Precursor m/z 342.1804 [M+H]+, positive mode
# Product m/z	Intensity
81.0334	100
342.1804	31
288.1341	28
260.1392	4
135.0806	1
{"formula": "C19H23N3O3", "fragments": "288.1341 C15H18N3O3+, 260.1392 C14H18N3O2+, 81.0334 C5H5O+", "smiles": "O=C(c1ccnc(OC2CCC2)c1)N1CCN(Cc2ccco2)CC1", "instrument": "Bruker timsTOF Pro 2", "collision_energy": "20 eV", "ccs": "194.6"}
